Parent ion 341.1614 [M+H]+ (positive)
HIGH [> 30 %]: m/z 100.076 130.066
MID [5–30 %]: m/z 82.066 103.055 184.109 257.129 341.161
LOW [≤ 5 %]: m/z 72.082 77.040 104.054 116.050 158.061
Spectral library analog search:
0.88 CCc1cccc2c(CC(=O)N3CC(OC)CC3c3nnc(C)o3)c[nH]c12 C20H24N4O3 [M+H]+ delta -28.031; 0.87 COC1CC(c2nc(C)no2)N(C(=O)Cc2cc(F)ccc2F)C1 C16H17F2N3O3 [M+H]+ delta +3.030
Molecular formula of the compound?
C18H20N4O3
Fragment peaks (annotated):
257.129 C15H17N2O2+, 184.109 C8H14N3O2+, 130.066 C9H8N+, 103.055 C8H7+, 100.076 C5H10NO+
Diagnostic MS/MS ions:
100.076 = methylene-morpholinium, 77.040 = phenyl
Give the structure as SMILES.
Cc1noc(C2C(C)OCCN2C(=O)CCc2ccc(C#N)cc2)n1
Instrument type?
Bruker timsTOF Pro 2
CE:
20/40/60 eV combined
CCS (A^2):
174.2
